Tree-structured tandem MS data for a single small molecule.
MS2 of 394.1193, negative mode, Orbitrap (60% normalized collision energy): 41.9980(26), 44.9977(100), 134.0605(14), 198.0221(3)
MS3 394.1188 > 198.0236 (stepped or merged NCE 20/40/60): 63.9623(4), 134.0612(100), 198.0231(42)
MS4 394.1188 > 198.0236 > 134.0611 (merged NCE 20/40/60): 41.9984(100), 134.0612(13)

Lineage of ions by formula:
C16H20N5O5S- -(C8H12N4O2)-> C8H8NO3S- -(O2S)-> C8H8NO-
How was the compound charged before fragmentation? [M+HCOO]-
MolecularFormula: C15H19N5O3S
Molecular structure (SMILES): Cc1ccc(S(=O)(=O)N2CCCC2c2nncn2C)cc1C(N)=O
